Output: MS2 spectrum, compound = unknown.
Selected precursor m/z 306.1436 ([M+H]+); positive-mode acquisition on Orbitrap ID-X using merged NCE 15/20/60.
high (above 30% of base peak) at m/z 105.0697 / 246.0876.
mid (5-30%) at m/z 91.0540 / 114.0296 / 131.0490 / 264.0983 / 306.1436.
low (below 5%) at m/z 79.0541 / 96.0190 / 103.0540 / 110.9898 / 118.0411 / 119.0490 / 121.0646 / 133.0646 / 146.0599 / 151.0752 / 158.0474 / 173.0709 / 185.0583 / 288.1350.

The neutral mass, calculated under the [M+H]+ assumption, is 306.1436 - 1.0073 = 305.1363 Da.
We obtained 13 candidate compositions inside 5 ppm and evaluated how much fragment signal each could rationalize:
C9H20N7O3P -0.7 ppm, 82%
C10H20ClN7O2 -1.2 ppm, 77%
C13H21F2N3OS -3.3 ppm, 80%
C15H19N3O4 -4.0 ppm, 99%
C7H21ClFN7O3 -5.0 ppm, 72%
m/z 288.1350 unexplained by C9H20N7O3P; explained by C15H19N3O4 as C15H18N3O3+.
Looks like C15H19N3O4 is the answer: fragments fit, -4.0 ppm, RDBE 8.
Going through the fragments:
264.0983 C12H14N3O4+, loss of propene (C3H6)
246.0876 C12H12N3O3+, loss of C3H8O
131.0490 C9H7O+, loss of C6H13N3O3
114.0296 C3H4N3O2+, loss of C12H16O2
105.0697 C8H9+, loss of C7H11N3O4
Conclusion: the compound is COc1ccccc1C(O)Cn1cnc(C(=O)OC(C)C)n1, formula C15H19N3O4.
